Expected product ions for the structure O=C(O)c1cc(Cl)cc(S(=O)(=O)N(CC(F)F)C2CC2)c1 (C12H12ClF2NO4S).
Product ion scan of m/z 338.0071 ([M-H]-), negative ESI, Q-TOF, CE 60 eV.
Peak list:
- 30-100%: 63.9636 [O2S-]
- 5-30%: 64.9755 80.0509 [C5H6N-]
- 0-5%: 80.0531 109.9913
CCS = 170.0
